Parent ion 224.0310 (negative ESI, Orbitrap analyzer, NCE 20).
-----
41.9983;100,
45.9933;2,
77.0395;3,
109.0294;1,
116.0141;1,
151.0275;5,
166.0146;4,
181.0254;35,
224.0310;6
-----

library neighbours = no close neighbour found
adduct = [M-H]-
formula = C8H7N3O5
fragments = 181.0254 C7H5N2O4-, 166.0146 C7H4NO4-, 151.0275 C7H5NO3-, 41.9983 CNO-
diagnostic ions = 41.9983 = cyanate
class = Toluenes
groups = amide, nitro, benzene ring
name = dinitolmide
smiles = [N+](=O)([O-])c1cc(C(N)=O)c(C)c([N+](=O)[O-])c1
